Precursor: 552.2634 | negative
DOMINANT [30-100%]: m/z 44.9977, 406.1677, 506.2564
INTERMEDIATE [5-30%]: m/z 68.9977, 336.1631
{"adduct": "[M+HCOO]-", "neutral_mass": "507.2655", "candidate_formulas": "C27H41NO6S (-0.5 ppm), C22H42ClF4N3OS (-4.2 ppm), C25H40F3NO4S (+4.3 ppm); 89 CHNOPSFCl formulas within 5 ppm", "formula": "C27H41NO6S", "neutral_losses": "CH2O2 (formic acid from the adduct) to 506.2564", "smiles": "s1cc(C=C(C)C2CC3OC3(C)CCCC(C)C(O)C(C)C(=O)C(C)(C)C(O)CC(=O)O2)nc1C", "name": "Epothilone B", "instrument": "Orbitrap ID-X", "collision_energy": "NCE 20"}
